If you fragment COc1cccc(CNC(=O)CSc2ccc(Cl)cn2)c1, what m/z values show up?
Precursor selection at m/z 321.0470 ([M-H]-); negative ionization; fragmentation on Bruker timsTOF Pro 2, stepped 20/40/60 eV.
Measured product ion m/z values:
intense: 122.007 [C6H4NS-], 143.968 [C5H3ClNS-], 157.984 [C6H5ClNS-], 287.060 | moderate: 126.012, 127.991, 247.064, 321.048 [C15H14ClN2O2S-]
CCS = 172.7
